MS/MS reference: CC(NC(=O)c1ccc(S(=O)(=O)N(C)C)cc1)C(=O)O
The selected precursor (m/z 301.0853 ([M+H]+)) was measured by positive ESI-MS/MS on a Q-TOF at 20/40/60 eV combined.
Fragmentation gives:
m/e | 75.023 | 77.039 | 92.017 | 104.027 | 105.057 | 120.083 | 148.077 | 212.038
Intensity | 0.04 | 0.08 | 0.13 | 0.06 | 0.06 | 0.09 | 0.66 | 1.00
assignment | C6H3+ | C6H5+ | C2H6NOS+ | C7H4O+ | - | - | C9H10NO+ | C9H10NO3S+
CCS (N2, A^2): 172.3
